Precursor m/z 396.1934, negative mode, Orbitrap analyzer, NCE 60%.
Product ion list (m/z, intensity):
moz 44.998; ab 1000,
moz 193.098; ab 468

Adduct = [M+HCOO]-
Candidate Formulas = C12H27FN7O2P (+1.2 ppm), C21H25N3O2 (+1.5 ppm), C11H23F2N9O2 (+2.6 ppm), C11H26FN9OS (-3.7 ppm); 15 CHNOPSFCl formulas within 5 ppm
Formula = C21H25N3O2
Fragments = 193.098 C10H13N2O2-
